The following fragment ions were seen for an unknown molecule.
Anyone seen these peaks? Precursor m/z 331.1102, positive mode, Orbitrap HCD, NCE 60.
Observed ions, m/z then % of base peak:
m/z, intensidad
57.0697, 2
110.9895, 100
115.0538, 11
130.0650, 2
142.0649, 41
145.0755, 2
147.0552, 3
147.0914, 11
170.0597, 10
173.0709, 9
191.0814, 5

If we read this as [M+H]+, the neutral should be 331.1102 - 1.0073 = 330.1029 Da.
The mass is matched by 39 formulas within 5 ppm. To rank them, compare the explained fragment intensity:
C11H19N6O2PS +0.4 ppm, 100%
C10H15FN8O2S +2.0 ppm, 100%
C17H18N2O3S -2.7 ppm, 100%
Parsimony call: C17H18N2O3S (-2.7 ppm, RDBE 10) beats C11H19N6O2PS, which covers the fragments equally but needs more heteroatom kinds.
Interpretation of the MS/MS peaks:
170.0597 C11H8NO+, loss of C6H11NO2S
147.0914 C9H11N2+, loss of C8H8O3S
142.0649 C10H8N+, loss of C7H11NO3S
115.0538 C9H7+, loss of C8H12N2O3S
110.9895 C5H3OS+, loss of C12H16N2O2
Substructure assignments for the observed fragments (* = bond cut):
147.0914 *Nc1ccc2c(c1)CCCN2*
110.9895 *C(=O)c1cccs1
Structure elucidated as CCOC(=O)Nc1ccc2c(c1)CCCN2C(=O)c1cccs1; its formula is C17H18N2O3S.
